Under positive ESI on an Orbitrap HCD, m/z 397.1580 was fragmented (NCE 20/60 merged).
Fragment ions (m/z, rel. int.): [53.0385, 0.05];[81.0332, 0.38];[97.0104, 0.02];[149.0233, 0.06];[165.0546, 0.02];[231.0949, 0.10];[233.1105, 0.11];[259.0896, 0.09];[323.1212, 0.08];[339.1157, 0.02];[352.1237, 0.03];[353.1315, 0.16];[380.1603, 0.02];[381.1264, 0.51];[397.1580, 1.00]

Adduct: [M+H]+
Formula: C22H24N2O3S
Smiles: c1(OC)ccc(OC)cc1C(=O)c1sc2nc3c(cc2c1N)CC(CC)CC3
